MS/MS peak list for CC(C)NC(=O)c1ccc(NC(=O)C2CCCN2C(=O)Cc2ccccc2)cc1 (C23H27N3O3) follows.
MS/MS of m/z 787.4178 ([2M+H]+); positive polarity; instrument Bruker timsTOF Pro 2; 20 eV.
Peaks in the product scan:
188.1072 [3] = C12H14NO+
216.1023 [17] = C13H14NO2+
394.2133 [100] = C23H28N3O3+
Collision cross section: 284.3
